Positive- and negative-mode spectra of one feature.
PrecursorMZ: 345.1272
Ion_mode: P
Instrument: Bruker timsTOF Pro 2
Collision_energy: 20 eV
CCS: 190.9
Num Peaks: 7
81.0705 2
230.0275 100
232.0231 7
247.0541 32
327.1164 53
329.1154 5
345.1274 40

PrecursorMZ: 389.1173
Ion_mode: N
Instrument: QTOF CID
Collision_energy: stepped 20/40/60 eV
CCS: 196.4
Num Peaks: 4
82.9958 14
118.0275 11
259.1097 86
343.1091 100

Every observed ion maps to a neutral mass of 344.1199 from 345.1272 as [M+H]+; 344.1191 from 389.1173 as [M+HCOO]-.
{"formula": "C18H20N2O3S", "fragments": "from the [M+HCOO]- precursor, 343.1091 C18H19N2O3S-, 259.1097 C14H15N2O3-, 82.9958 C4H3S-", "smiles": "O=C(NC1CCC(O)CC1)c1cccc(NC(=O)c2cccs2)c1", "name": "N-{3-[(4-hydroxycyclohexyl)carbamoyl]phenyl}thiophene-2-carboxamide"}
